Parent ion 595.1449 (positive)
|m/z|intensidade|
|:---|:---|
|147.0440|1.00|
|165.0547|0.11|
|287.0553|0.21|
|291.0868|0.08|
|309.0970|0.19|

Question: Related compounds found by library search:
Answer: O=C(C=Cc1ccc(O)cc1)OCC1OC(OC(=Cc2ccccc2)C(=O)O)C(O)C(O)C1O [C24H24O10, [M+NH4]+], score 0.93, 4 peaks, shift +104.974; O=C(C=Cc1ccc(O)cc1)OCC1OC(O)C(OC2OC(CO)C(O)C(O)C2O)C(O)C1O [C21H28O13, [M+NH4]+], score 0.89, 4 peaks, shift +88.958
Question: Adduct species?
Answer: [M+H]+
Question: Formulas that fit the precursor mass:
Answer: C30H17F3N8O3 (+0.1 ppm), C30H26O13 (+0.5 ppm), C21H33Cl2FN2O12 (-3.1 ppm); 473 CHNOPSFCl formulas within 5 ppm
Question: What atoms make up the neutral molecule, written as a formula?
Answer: C30H26O13
Question: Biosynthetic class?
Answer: Shikimates and Phenylpropanoids > Flavonoids > Flavonols
Question: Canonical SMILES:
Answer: O=C(C=Cc1ccc(O)cc1)OCC1OC(Oc2c(-c3ccc(O)cc3)oc3cc(O)cc(O)c3c2=O)C(O)C(O)C1O
Question: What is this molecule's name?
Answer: Tiliroside
Question: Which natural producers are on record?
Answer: Quercus ilex, Phlomoides spectabilis and 44 more
Question: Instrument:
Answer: Orbitrap ID-X
Question: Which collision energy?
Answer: NCE 15
